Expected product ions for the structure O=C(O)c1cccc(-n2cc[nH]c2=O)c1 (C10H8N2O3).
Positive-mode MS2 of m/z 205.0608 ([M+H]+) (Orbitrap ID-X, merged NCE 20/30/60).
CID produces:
x=65.0383 y=3; x=89.0383 y=15 C7H5+; x=91.0539 y=3; x=95.0488 y=6 C6H7O+; x=104.0492 y=20; x=116.0492 y=31; x=117.0571 y=7; x=131.0601 y=13 C8H7N2+; x=132.0441 y=4; x=134.0600 y=2; x=159.0550 y=13 C9H7N2O+; x=177.0656 y=45 C9H9N2O2+; x=187.0501 y=100 C10H7N2O2+; x=205.0607 y=39 C10H9N2O3+
